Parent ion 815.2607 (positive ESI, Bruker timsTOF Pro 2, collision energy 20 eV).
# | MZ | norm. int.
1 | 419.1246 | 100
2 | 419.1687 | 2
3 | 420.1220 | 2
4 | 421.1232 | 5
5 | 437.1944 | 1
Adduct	[2M+Na]+
Formula	C21H21ClN4O2
